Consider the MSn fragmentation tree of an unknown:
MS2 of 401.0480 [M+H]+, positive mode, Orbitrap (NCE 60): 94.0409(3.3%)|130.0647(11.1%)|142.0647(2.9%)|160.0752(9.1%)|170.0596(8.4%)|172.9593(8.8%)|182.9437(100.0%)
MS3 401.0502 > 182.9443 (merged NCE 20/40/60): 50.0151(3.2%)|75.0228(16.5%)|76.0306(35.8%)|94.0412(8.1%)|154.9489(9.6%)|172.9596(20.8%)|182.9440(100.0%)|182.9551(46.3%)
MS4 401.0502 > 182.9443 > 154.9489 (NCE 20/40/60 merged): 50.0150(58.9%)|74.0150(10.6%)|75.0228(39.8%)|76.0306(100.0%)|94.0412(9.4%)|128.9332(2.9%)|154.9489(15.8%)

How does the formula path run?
C19H18BrN2O3+ -(C12H14N2O2)-> C7H4BrO+ -(CO)-> C6H4Br+
Question: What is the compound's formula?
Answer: C19H17BrN2O3
Question: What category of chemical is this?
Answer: Benzoic acids and derivatives
Question: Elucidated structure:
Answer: c1cccc2c(CC(NC(=O)c3ccc(Br)cc3)C(=O)OC)c[nH]c12
